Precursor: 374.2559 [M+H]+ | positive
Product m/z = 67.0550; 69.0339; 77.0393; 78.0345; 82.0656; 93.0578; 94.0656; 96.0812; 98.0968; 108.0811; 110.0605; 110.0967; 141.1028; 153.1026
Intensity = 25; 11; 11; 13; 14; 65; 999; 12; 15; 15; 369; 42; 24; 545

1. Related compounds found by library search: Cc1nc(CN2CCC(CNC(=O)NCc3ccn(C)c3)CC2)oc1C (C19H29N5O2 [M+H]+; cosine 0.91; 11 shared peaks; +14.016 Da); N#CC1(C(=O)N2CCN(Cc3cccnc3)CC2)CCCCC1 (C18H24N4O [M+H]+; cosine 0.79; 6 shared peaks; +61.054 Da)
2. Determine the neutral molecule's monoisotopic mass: 373.2478
3. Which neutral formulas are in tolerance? C11H33FN9O2P (+2.0 ppm), C20H31N5O2 (+2.3 ppm), C20H39NOS2 (+3.5 ppm), C15H29F2N9 (-7.4 ppm), C17H32F5N3 (-8.1 ppm); 20 CHNOPSFCl formulas within 10 ppm
4. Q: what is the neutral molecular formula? C20H31N5O2
5. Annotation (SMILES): n1(C)cccc1CN(C)C(=O)NCC1CCN(Cc2nc(C)c(C)o2)CC1
6. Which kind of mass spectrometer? Bruker timsTOF Pro 2
7. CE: 60 eV
8. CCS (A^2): 193.0
